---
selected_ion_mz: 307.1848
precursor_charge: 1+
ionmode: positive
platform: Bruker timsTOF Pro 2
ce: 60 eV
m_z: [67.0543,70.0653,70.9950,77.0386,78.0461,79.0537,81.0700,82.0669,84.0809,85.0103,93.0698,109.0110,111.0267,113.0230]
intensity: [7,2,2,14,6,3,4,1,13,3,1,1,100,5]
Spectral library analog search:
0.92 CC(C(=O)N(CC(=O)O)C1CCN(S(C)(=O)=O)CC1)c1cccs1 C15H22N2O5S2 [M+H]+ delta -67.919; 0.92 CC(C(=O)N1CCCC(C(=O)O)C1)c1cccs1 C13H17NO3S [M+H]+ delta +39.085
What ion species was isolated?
[M+H]+
Based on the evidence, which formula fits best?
C17H26N2OS
Q: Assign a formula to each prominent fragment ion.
111.0267 C6H7S+, 84.0809 C5H10N+, 77.0386 C6H5+
What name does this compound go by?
2-(2-cyclopentylpyrrolidin-1-yl)-N-[(3-methylthiophen-2-yl)methyl]acetamide
Tentative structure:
Cc1ccsc1CNC(=O)CN1CCCC1C1CCCC1
